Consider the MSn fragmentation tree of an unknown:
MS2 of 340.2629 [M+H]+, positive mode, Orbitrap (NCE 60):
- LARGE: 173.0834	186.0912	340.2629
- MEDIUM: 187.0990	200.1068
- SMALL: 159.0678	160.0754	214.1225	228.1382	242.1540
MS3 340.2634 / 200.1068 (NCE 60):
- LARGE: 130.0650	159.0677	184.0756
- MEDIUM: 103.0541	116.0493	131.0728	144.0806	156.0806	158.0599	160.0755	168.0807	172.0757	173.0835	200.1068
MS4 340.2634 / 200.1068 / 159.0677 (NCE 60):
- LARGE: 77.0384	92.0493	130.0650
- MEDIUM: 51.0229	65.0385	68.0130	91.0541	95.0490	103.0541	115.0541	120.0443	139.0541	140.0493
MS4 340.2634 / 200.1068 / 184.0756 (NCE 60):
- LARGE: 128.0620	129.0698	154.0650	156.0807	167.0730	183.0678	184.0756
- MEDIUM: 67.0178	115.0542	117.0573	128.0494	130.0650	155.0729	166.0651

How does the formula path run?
C23H34NO+, minus C10H20 gives C13H14NO+, minus C3H5 gives C10H9NO+
C23H34NO+, minus C10H20 gives C13H14NO+, minus CH4 gives C12H10NO+
Formula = C23H33NO
Class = Organoheterocyclic compounds / Quinolines and derivatives
Smiles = CCCCC=CCCCCCCCc1cc(=O)c2ccccc2n1C
Name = Evocarpine
